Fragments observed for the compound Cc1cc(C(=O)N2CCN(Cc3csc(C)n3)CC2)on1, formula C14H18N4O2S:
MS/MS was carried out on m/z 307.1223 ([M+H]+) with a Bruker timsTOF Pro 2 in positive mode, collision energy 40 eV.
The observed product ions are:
strong (>30%): 70.995 112.022 [C5H6NS+]
medium (5-30%): 114.018
Ion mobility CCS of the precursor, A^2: 175.6
